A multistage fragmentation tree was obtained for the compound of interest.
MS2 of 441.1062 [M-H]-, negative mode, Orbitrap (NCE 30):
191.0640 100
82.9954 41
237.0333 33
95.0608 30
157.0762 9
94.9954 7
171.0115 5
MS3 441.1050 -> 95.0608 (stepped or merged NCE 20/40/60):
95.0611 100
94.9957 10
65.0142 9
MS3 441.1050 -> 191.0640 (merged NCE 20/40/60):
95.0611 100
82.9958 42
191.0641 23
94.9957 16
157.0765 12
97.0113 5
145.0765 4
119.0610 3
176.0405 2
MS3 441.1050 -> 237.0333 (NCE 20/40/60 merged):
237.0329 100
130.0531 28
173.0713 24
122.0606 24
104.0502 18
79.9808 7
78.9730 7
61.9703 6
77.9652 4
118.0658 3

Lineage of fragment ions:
C21H21N4O3S2- -(C16H14N2O3S2)-> C5H7N2-
C21H21N4O3S2- -(C11H10N2O3S)-> C10H11N2S-
C21H21N4O3S2- -(C11H12N2S)-> C10H9N2O3S-
FORMULA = C21H22N4O3S2
SMILES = Cc1cc(C)n(C(CNS(=O)(=O)c2ccc(-c3coc(C)n3)cc2)c2cccs2)n1
